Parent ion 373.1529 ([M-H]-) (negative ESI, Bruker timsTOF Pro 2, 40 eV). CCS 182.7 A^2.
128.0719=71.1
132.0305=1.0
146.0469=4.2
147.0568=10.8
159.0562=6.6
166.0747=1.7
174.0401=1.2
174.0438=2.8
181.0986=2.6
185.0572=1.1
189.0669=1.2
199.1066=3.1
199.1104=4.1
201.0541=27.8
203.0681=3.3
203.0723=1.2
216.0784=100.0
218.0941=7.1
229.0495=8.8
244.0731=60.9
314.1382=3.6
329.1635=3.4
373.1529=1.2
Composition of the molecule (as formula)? C18H22N4O5. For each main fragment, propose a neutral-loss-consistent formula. 329.1635 C17H21N4O3-; 244.0731 C12H10N3O3-; 218.0941 C11H12N3O2-; 216.0784 C11H10N3O2-; 199.1104 C9H15N2O3-; 159.0562 C9H7N2O-; 147.0568 C8H7N2O-; 128.0719 C6H10NO2-. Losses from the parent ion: CO2 (carbon dioxide) to 329.1635. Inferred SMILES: CN(CC(=O)N1CCC(C(=O)O)CC1)C(=O)c1ccc2[nH]c(=O)n(C)c2c1.
